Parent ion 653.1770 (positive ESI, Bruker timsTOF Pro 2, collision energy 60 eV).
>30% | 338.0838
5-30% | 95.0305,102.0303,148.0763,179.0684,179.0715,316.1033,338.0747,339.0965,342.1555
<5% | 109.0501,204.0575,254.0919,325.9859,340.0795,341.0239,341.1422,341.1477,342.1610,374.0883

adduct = [2M+Na]+
neutral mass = 315.0941
formula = C14H18FNO4S
rdbe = 6
name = N-[(1,1-dioxo-1lambda6-thiolan-3-yl)methyl]-2-(3-fluorophenoxy)propanamide
smiles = CC(Oc1cccc(F)c1)C(=O)NCC1CCS(=O)(=O)C1
